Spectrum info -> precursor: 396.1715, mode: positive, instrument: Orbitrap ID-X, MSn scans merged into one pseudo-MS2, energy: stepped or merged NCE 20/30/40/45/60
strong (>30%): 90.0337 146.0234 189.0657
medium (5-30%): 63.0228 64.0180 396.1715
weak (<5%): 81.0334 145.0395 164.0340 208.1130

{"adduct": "[M+H]+", "formula": "C22H22FN3O3", "fragments": "189.0657 C10H9N2O2+, 146.0234 C8H4NO2+, 90.0337 C6H4N+", "class": "Organic oxygen compounds > Organooxygen compounds > Carbonyl compounds", "smiles": "O=C(c1ccc(F)cc1)C1CCN(CCn2c(=O)[nH]c3ccccc3c2=O)CC1", "name": "Ketanserin"}
